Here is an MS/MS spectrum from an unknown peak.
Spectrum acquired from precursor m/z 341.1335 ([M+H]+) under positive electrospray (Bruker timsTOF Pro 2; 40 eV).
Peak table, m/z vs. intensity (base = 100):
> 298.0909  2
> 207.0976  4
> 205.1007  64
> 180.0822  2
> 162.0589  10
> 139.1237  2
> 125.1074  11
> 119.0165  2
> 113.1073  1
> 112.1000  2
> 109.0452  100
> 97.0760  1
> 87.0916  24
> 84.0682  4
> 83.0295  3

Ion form [M+H]+; neutral M computed as 341.1335 - 1.0073 = 340.1262.
Elemental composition C16H21FN2O3S (+1.6 ppm, RDBE 7), picked from 71 formulas within 10 ppm.
The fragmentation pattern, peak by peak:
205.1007 C8H17N2O2S+, loss of C8H5FO
162.0589 C6H12NO2S+, loss of C10H10FNO
125.1074 C7H13N2+, loss of C9H9FO3S
109.0452 C7H6F+, loss of C9H16N2O3S; fluorobenzyl
87.0916 C4H11N2+, loss of C12H11FO3S
84.0682 C4H8N2+, loss of C12H14FO3S
Possible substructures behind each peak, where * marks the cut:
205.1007 *N1CCN(C2CCS(=O)(=O)C2)CC1
109.0452 *Cc1ccccc1F
87.0916 *N1CCN(*)CC1
84.0682 *N1CCN(*)CC1
ID: O=C(Cc1ccccc1F)N1CCN(C2CCS(=O)(=O)C2)CC1  FORMULA: C16H21FN2O3S
